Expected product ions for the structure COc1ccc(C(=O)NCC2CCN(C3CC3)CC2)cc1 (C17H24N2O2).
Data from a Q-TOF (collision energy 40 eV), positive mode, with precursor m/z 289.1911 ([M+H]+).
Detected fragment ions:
mass/charge,relative abundance,ion
138.128,0.10,C9H16N+
135.044,1.00,C8H7O2+
107.049,0.07,C7H7O+
92.026,0.03,C6H4O+
77.039,0.06,C6H5+
